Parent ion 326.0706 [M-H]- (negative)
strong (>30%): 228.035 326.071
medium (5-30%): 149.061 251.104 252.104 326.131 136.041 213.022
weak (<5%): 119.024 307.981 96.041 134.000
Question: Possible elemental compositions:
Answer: C8H16F3NO9 (+0.5 ppm), C14H17NO6S (+0.7 ppm), C15H10FN5O3 (+3.4 ppm), C10H11ClFN9O (+6.0 ppm); 72 CHNOPSFCl formulas within 10 ppm
Question: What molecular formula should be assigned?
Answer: C14H17NO6S
Question: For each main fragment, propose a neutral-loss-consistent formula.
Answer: 228.035 C9H10NO4S-; 149.061 C9H9O2-
Question: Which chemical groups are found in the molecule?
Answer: carboxylic acid; sulfonamide; benzene ring
Question: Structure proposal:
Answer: O=C(O)C1CC(NS(=O)(=O)c2ccc3c(c2)OCCCO3)C1
Question: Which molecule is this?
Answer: (1r,3r)-3-(3,4-dihydro-2H-1,5-benzodioxepine-7-sulfonamido)cyclobutane-1-carboxylic acid
Question: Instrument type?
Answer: Bruker timsTOF Pro 2
Question: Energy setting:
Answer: 20/40/60 eV combined
Question: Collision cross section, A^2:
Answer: 176.5
